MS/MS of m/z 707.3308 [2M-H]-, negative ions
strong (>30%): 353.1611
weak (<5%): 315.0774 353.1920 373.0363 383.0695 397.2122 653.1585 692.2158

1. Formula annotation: C19H22N4O3
2. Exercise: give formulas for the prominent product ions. 353.1611 C19H21N4O3-
3. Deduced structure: Cc1n[nH]c(C2CCOC2CN(C)C(=O)c2oc3ccccc3c2C)n1
4. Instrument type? Bruker timsTOF Pro 2
5. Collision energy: 20 eV
6. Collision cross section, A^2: 256.0
